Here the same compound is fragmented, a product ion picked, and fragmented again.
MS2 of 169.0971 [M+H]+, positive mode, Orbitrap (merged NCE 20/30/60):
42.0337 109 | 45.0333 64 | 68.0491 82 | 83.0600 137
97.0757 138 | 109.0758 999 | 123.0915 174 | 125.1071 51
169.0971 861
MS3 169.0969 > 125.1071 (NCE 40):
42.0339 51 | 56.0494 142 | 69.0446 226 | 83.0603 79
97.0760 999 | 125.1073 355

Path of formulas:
C8H13N2O2+ -(CO2)-> C7H13N2+
Question: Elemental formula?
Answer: C8H12N2O2
Question: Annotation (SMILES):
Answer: C(C(=O)O)C(C)c1cnn(C)c1
